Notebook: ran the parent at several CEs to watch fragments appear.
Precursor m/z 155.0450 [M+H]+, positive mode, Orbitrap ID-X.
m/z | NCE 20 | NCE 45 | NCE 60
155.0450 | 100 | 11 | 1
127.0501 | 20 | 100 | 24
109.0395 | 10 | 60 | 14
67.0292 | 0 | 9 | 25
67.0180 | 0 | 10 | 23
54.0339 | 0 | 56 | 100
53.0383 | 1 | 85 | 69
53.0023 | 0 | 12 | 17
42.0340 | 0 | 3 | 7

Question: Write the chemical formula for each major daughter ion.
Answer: 127.0501 C5H7N2O2+, 109.0395 C5H5N2O+, 67.0292 C3H3N2+
Question: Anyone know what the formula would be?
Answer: C6H6N2O3
Question: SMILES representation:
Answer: c1(=O)cc(C)[nH]nc1C(=O)O
